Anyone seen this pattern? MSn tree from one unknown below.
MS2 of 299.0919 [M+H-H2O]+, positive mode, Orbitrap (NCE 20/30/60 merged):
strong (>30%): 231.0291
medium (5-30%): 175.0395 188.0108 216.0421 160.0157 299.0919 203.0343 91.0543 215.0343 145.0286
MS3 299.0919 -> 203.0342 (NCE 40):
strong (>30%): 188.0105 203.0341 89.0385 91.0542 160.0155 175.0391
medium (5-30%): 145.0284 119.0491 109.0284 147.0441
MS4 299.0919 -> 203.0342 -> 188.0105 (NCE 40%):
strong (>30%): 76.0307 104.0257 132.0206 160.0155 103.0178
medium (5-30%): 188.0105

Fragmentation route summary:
C17H15O5+ -(C6H8O)-> C11H7O4+ -(CH3)-> C10H4O4+
FORMULA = C17H16O6
CLASS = Furanocoumarins
SMILES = C=C(C)C(O)COc1c2ccoc2c(OC)c2oc(=O)ccc12
NAME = Apaensin
REPORTED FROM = Angelica dahurica
